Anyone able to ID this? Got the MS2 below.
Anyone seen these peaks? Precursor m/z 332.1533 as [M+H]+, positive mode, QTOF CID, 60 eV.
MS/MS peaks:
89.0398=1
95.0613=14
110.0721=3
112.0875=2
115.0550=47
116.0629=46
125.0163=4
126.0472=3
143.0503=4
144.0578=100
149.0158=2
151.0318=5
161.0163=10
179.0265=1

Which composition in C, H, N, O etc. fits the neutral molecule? C18H22ClN3O. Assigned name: 2-(3-chlorophenyl)-N-[3,5-dimethyl-1-(propan-2-yl)-1H-pyrazol-4-yl]cyclopropane-1-carboxamide. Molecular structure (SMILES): Cc1nn(C(C)C)c(C)c1NC(=O)C1CC1c1cccc(Cl)c1.
